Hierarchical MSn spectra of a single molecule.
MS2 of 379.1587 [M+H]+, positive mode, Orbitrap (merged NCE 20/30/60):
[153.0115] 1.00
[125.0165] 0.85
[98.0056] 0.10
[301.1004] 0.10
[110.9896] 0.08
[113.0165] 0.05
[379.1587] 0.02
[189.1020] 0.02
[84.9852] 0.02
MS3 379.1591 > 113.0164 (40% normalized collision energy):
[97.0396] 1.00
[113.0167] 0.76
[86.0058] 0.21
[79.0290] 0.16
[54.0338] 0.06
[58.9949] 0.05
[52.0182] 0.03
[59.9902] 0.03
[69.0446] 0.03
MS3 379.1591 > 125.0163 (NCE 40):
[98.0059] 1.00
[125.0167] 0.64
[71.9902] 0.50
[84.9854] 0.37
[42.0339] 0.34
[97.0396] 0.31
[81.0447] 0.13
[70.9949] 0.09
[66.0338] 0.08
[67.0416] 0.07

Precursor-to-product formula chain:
C21H23N4OS+ -(C17H18N2O)-> C4H5N2S+
C21H23N4OS+ -(C16H18N2O)-> C5H5N2S+
Suggest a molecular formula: C21H22N4OS
Annotation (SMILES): N#Cc1c2c(c3c(c1NC(=O)CSc1ncccn1)CCCC3)CCCC2
